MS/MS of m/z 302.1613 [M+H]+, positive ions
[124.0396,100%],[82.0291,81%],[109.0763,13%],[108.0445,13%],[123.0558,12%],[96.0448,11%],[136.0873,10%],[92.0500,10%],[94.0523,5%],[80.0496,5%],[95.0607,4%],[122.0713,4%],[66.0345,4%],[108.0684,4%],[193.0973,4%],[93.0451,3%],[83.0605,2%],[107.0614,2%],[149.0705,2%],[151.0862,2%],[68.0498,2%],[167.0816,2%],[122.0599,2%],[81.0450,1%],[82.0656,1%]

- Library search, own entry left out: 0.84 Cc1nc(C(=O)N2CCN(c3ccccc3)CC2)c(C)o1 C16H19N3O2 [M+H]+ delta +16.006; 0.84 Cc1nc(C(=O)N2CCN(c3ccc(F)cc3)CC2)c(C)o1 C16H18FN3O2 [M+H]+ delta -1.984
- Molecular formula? C15H19N5O2
- PRECURSOR_FORMULA: C15H20N5O2+
- Propose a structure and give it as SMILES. Cc1cc(N2CCN(C(=O)c3nc(C)oc3C)CC2)ncn1
- MS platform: Bruker timsTOF Pro 2
- CE: 60 eV
- CCS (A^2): 177.4
